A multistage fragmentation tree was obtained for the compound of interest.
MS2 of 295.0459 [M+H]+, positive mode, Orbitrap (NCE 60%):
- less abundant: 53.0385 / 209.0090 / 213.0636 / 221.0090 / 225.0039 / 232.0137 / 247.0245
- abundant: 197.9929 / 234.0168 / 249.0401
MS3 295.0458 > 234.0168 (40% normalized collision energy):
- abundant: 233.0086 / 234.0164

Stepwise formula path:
C11H11ClF3N2O2+ -(C2H5O2)-> C9H6ClF3N2+
Question: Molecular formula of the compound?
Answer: C11H10ClF3N2O2
Question: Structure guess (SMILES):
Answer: O=C(O)C1CCCN1c1ncc(C(F)(F)F)cc1Cl
